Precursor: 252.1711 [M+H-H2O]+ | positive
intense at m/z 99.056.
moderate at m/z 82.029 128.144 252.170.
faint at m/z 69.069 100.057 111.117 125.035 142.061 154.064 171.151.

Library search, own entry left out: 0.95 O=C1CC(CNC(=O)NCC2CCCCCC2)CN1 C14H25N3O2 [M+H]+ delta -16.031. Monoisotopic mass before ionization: 269.1739. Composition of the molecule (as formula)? C13H23N3O3. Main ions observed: 171.151 C9H19N2O+; 128.144 C8H18N+; 125.035 C5H5N2O2+; 99.056 C4H7N2O+; 82.029 C4H4NO+. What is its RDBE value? 4. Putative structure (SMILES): CCCC(O)(CCC)CNC(=O)Nc1cc(C)no1. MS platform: Bruker timsTOF Pro 2. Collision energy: 20 eV. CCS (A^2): 163.1.
